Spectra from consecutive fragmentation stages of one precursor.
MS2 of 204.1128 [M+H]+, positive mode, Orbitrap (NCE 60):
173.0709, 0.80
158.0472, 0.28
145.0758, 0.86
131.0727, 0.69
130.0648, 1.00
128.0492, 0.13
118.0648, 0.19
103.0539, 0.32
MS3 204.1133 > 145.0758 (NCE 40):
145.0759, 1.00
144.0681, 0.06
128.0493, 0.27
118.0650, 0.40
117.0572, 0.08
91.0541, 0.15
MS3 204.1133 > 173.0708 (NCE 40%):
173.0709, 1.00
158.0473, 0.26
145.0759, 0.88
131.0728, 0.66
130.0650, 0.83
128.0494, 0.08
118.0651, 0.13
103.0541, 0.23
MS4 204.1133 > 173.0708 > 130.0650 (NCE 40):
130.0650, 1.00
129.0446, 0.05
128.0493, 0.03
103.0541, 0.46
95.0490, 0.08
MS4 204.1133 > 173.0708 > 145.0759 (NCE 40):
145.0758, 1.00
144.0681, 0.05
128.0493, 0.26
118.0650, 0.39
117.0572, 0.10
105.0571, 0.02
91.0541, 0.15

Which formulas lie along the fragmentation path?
C11H14N3O+ -(C2H5NO)-> C9H9N2+
C11H14N3O+ -(CH5N)-> C10H9N2O+ -(CHNO)-> C9H8N+
C11H14N3O+ -(CH5N)-> C10H9N2O+ -(CO)-> C9H9N2+
FORMULA: C11H13N3O
SMILES: CNC1Cc2cccc3[nH]c(=O)n(c23)C1
NAME: Sumanirole
